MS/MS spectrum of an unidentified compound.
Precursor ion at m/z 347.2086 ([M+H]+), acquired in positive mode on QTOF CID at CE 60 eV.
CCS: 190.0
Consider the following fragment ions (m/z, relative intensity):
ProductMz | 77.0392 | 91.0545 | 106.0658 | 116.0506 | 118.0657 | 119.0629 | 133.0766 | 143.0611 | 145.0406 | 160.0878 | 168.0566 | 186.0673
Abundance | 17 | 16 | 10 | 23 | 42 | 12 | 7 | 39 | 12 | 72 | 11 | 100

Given [M+H]+, one obtains M = 347.2086 - 1.0073 = 346.2013 Da.
26 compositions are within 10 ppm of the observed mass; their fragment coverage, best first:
C18H26N4O3 +2.4 ppm, 94%
C16H23FN8 -4.8 ppm, 66%
C18H26F4N2 -5.5 ppm, 56%
Under C18H26N4O3, m/z 186.0673 reads as C10H8N3O+; under C16H23FN8 it has no valid formula.
Looks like C18H26N4O3 is the answer: fragments fit, +2.4 ppm, RDBE 8.
Candidate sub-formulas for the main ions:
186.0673 C10H8N3O+, loss of C8H19NO2
168.0566 C10H6N3+, loss of C8H21NO3
160.0878 C9H10N3+, loss of C9H17NO3
143.0611 C9H7N2+, loss of C9H20N2O3
77.0392 C6H5+, loss of C12H22N4O3; phenyl
Portions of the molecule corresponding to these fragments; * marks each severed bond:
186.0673 *C(=O)Nc1cc(-c2ccccc2)nn1*
160.0878 *Nc1cc(-c2ccccc2)nn1*
143.0611 *c1cc(-c2ccccc2)nn1*
77.0392 *c1ccccc1
ID: COCCC(CO)NC(=O)Nc1cc(-c2ccccc2)nn1C(C)C  FORMULA: C18H26N4O3
